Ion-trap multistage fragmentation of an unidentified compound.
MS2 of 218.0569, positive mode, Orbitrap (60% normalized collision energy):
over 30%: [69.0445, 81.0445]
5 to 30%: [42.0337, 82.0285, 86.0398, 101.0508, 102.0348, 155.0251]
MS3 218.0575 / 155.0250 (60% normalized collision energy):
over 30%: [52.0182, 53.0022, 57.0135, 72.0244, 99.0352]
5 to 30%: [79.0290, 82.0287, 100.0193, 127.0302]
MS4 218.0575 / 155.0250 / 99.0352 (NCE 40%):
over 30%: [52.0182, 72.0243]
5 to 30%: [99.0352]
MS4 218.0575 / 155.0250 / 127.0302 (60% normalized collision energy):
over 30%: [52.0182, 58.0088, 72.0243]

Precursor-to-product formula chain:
C7H9FN3O4+, minus CH5NO2 gives C6H4FN2O2+, minus C2O2 gives C4H4FN2+
C7H9FN3O4+, minus CH5NO2 gives C6H4FN2O2+, minus CO gives C5H4FN2O+
1. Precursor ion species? [M+H]+
2. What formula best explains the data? C7H8FN3O4
3. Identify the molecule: (S)-(-)-5-fluorowillardiine
4. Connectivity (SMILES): NC(Cn1cc(F)c(=O)[nH]c1=O)C(=O)O
